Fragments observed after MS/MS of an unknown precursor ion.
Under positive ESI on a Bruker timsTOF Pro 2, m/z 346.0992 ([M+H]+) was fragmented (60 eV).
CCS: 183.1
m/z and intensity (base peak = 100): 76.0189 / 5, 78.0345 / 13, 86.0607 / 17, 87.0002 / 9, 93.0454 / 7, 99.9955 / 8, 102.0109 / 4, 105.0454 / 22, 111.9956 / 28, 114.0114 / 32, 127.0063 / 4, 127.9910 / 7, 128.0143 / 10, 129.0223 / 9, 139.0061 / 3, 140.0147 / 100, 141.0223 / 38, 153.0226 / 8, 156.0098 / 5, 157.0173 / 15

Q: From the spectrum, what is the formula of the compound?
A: C14H20ClN3O3S
Q: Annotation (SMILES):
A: N1(c2ncc(S(=O)(=O)NCCC3CC3)cc2Cl)CCOCC1
